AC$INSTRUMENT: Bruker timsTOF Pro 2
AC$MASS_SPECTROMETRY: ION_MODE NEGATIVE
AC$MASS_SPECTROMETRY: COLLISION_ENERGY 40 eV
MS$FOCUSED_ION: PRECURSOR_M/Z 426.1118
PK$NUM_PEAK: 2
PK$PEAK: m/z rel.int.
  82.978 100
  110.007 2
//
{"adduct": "[M-H]-", "neutral_mass": "427.1200", "candidate_formulas": "C14H24ClF2N7S2 (-0.1 ppm), C19H23F2N3O2S2 (-2.1 ppm), C12H20F2N7O6P (+2.3 ppm), C22H23ClN3O2P (-6.0 ppm), C18H26N3O3PS2 (+8.8 ppm); 223 CHNOPSFCl formulas within 10 ppm", "formula": "C19H23F2N3O2S2", "precursor_ion": "C19H22F2N3O2S2-", "fragments": "82.978 CHF2S-", "smiles": "Cc1nc(SC(F)F)sc1CC(=O)NC(CN1CCOCC1)c1ccccc1"}
